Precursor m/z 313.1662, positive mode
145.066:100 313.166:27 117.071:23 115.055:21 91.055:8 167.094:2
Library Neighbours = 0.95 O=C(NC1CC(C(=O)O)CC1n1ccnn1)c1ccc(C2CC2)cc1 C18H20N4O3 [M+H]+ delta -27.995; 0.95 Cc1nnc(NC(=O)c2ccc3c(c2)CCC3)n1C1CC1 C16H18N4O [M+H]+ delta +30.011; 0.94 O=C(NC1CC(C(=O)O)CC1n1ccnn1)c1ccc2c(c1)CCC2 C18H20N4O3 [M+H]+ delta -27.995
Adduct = [M+H]+
Neutral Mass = 312.1586
Formula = C17H20N4O2
Diagnostic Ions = 91.055 = benzyl/tropylium
Rdbe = 10
Smiles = COC1CC(c2ncn[nH]2)N(C(=O)c2ccc3c(c2)CCC3)C1
Name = 5-[(2S,4R)-1-(2,3-dihydro-1H-indene-5-carbonyl)-4-methoxypyrrolidin-2-yl]-1H-1,2,4-triazole
Instrument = Bruker timsTOF Pro 2
Collision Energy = 20/40/60 eV combined
Ccs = 175.1
